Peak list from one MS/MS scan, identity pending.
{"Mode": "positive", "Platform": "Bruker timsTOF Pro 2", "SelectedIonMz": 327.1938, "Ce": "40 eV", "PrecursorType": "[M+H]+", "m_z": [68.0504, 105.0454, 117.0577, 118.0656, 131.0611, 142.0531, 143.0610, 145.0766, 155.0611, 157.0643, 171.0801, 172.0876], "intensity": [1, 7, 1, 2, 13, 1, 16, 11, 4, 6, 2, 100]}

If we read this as [M+H]+, the neutral should be 327.1938 - 1.0073 = 326.1865 Da.
Neutral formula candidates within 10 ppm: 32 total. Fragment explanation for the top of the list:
C14H23FN6O2 -0.4 ppm, 25%
C16H26F4O2 -1.1 ppm, 66%
C15H27N4O2P -2.0 ppm, 25%
C17H22N6O +3.1 ppm, 99%
C9H26N8O3S +5.1 ppm, 62%
Peak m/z 143.0610 is consistent with C9H7N2+, a subformula of C17H22N6O but not of C16H26F4O2.
Taking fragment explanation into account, C17H22N6O ranks highest (+3.1 ppm; RDBE 10).
Fragment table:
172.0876 C10H10N3+, loss of C7H13N3O
155.0611 C10H7N2+, loss of C7H16N4O
143.0610 C9H7N2+, loss of C8H16N4O
131.0611 C8H7N2+, loss of C9H16N4O
105.0454 C6H5N2+, loss of C11H18N4O
Substructure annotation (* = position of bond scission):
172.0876 *Cc1cn(C)nc1-c1cccnc1
Structure: CN1C(=O)NC2CN(Cc3cn(C)nc3-c3cccnc3)CCC21 (C17H22N6O).
